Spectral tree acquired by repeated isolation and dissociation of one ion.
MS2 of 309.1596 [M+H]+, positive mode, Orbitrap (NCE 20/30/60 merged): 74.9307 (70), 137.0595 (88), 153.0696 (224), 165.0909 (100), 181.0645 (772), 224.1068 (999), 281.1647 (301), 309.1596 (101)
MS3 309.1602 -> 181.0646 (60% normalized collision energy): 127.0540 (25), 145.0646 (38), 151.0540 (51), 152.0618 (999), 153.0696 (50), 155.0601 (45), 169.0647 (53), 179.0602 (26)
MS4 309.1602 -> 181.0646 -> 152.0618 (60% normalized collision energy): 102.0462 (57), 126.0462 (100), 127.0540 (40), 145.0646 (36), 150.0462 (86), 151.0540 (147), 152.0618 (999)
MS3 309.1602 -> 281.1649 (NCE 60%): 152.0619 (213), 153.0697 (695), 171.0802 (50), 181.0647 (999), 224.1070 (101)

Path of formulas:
C19H21N2O2+ -(C6H12N2O)-> C13H9O+ -(CHO)-> C12H8+
C19H21N2O2+ -(CO)-> C18H21N2O+
Neutral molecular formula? C19H20N2O2
Structure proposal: c1ccc(-c2ccc(C(=O)N3CCNC(=O)C3CC)cc2)cc1
